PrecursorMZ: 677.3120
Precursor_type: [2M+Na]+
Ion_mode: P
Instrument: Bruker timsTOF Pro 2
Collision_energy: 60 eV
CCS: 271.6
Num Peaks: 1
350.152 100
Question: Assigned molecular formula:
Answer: C15H25N3O3S
